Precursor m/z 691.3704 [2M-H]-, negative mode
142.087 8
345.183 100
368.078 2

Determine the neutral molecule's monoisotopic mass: 346.1893. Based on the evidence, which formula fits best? C19H26N2O4. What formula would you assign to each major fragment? 345.183 C19H25N2O4-; 142.087 C7H12NO2-. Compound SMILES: CC1CC(C(=O)O)CN(C(=O)NCc2ccccc2OCC2CC2)C1. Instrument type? Bruker timsTOF Pro 2. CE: 20 eV. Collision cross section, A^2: 254.7.
